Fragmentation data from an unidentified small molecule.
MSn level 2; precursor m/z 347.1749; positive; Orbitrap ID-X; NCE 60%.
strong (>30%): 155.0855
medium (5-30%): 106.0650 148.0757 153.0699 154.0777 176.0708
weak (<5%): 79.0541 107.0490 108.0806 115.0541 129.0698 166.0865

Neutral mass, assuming [M+H]+: 347.1749 - 1.0073 = 346.1676 Da.
25 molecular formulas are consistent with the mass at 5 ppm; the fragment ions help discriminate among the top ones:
C22H22N2O2 -1.5 ppm, 100%
C15H19FN8O +3.0 ppm, 92%
C15H22N8S -3.4 ppm, 95%
C19H23FN2O3 -4.8 ppm, 100%
Candidate C22H22N2O2 preferred (-1.5 ppm, RDBE 13); candidates such as C19H23FN2O3 achieve the same coverage only with more heteroatom kinds.
Working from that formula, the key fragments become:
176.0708 C10H10NO2+, loss of C12H13N
155.0855 C12H11+, loss of C10H12N2O2
154.0777 C12H10+, loss of C10H13N2O2
153.0699 C12H9+, loss of C10H14N2O2
148.0757 C9H10NO+, loss of C13H13NO
129.0698 C10H9+, loss of C12H14N2O2
106.0650 C7H8N+, loss of C15H15NO2
Substructures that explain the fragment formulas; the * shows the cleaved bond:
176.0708 *C(=O)c1cc(NC(C)=O)ccc1C
155.0855 *C(C)c1cccc2ccccc12
154.0777 *C(C)c1cccc2ccccc12
153.0699 *C(C)c1cccc2ccccc12
The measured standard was PLpro inhibitor (C22H22N2O2), SMILES CC(=O)Nc1ccc(C)c(C(=O)NC(C)c2cccc3ccccc23)c1.
